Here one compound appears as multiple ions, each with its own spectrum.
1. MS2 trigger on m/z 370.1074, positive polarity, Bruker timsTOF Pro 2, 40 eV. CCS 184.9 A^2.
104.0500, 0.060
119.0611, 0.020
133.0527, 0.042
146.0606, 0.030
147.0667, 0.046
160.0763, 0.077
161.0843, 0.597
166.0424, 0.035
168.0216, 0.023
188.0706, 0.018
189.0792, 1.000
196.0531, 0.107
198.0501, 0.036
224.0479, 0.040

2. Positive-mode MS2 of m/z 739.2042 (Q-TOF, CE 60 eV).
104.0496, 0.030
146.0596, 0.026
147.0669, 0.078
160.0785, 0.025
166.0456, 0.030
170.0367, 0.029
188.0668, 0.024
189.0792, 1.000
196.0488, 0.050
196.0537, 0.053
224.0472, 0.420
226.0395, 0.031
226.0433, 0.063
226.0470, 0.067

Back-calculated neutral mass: 369.1001 from 370.1074 as [M+H]+; 369.0985 from 739.2042 as [2M+H]+.
- Top-ranked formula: C18H16ClN5O2
- What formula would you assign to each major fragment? from the [M+H]+ precursor, 224.0479 C11H11ClNO2+, 196.0531 C10H11ClNO+, 160.0763 C10H10NO+, 147.0667 C7H7N4+, 104.0500 C7H6N+
- Suggested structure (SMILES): CC(C(=O)N1CCOc2c(Cl)cccc21)n1nnc(-c2ccccc2)n1
